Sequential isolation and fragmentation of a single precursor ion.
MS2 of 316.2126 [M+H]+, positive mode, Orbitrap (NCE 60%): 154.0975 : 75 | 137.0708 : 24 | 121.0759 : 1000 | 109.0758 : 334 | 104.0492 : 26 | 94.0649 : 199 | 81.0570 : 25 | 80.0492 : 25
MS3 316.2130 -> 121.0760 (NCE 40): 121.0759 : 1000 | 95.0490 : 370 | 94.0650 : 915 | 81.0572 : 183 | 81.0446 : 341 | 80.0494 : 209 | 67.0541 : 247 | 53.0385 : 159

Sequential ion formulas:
C17H26N5O+ -(C10H17N3O)-> C7H9N2+
Suggest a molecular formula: C17H25N5O. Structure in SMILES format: Cc1n[nH]c(C)c1CC(=O)NC1CCCc2cnn(C(C)C)c21. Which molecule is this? 2-(3,5-dimethyl-1H-pyrazol-4-yl)-N-[1-(propan-2-yl)-4,5,6,7-tetrahydro-1H-indazol-7-yl]acetamide.
